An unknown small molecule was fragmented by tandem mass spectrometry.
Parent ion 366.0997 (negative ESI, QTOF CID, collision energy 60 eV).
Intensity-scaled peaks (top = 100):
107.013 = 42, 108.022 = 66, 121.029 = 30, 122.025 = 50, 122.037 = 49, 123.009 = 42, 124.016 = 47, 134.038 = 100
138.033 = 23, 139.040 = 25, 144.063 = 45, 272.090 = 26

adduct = [M-H]-
formula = C15H20F3NO4S
smiles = COc1ccc(S(=O)(=O)NC2CCCC(C(F)(F)F)C2)cc1OC
